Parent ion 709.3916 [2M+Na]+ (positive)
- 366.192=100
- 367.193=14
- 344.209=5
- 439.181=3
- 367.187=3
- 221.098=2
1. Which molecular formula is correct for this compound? C18H25N5O2
2. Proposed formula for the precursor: C36H50N10NaO4+
3. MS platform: Bruker timsTOF Pro 2
4. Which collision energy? 40 eV
5. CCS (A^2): 283.5
